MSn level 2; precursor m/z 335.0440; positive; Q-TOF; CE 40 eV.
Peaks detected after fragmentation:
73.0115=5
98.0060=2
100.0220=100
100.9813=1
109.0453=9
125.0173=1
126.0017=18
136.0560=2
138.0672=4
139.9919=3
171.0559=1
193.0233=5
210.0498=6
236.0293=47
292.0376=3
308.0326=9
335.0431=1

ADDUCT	[M+H]+
FORMULA	C14H11FN4OS2
GROUPS	amide; benzene ring; thiazole; aryl fluoride
SMILES	Cc1ncsc1C(=O)Nc1nnc(Cc2cccc(F)c2)s1
